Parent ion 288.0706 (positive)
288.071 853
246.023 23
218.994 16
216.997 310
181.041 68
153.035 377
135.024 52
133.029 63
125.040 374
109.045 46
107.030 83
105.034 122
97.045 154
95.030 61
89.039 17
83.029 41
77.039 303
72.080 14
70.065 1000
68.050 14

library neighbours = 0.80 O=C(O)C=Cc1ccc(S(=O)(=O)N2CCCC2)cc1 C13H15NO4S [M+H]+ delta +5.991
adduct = [M+H]+
formula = C12H14FNO4S
fragments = 216.997 C8H6FO4S+; 153.035 C8H6FO2+; 125.040 C7H6FO+; 107.030 C7H4F+; 105.034 C7H5O+; 97.045 C6H6F+; 77.039 C6H5+; 70.065 C4H8N+
diagnostic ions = 109.045 = fluorobenzyl; 105.034 = benzoyl; 77.039 = phenyl; 70.065 = pyrrolinium (proline/pyrrolidine immonium)
rdbe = 6
smiles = Cc1cc(F)c(C(=O)O)cc1S(=O)(=O)N1CCCC1
instrument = Bruker timsTOF Pro 2
collision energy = stepped 20/40/60 eV
ccs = 160.0
